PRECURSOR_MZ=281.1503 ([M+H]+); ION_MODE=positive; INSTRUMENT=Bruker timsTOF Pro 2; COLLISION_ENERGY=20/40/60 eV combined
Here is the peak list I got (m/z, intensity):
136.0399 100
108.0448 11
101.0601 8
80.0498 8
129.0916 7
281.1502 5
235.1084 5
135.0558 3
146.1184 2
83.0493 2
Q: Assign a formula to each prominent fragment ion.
136.0399 C7H6NO2+, 129.0916 C7H13O2+, 108.0448 C6H6NO+, 101.0601 C5H9O2+, 80.0498 C5H6N+
Give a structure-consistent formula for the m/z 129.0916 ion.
C7H13O2+
Which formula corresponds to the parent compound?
C14H20N2O4
IHD?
6
Proposed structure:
C(C)(CCC(=O)OCC)NC(=O)c1ccc(C)[nH]c1=O
State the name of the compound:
ethyl 4-[(6-methyl-2-oxo-1,2-dihydropyridin-3-yl)formamido]pentanoate
